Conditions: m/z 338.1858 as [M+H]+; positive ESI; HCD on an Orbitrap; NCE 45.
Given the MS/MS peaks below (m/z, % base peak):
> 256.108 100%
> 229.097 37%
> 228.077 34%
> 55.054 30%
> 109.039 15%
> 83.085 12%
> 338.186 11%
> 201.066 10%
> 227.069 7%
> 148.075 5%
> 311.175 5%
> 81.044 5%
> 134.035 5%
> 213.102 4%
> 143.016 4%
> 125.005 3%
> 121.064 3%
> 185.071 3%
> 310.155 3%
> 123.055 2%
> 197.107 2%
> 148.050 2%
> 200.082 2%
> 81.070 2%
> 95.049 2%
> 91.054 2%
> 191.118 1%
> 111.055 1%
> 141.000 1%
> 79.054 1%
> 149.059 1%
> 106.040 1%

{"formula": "C20H23N3O2", "groups": "benzene ring; pyrazole", "smiles": "C1CCCC1Cn1ccn2nc(-c3ccc(OCC)cc3)cc2c1=O"}
